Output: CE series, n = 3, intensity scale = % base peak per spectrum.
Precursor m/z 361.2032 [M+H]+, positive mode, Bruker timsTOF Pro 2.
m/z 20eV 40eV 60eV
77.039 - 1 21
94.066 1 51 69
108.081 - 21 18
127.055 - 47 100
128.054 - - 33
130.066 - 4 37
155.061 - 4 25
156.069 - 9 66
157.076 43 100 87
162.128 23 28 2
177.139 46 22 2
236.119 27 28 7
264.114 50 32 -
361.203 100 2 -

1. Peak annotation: 264.114 C16H14N3O+; 236.119 C15H14N3+; 177.139 C11H17N2+; 162.128 C11H16N+; 157.076 C10H9N2+; 156.069 C10H8N2+; 155.061 C10H7N2+; 130.066 C9H8N+
2. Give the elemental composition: C22H24N4O
3. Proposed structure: Cn1cccc1C1CCCCCN1C(=O)c1cnnc(-c2ccccc2)c1
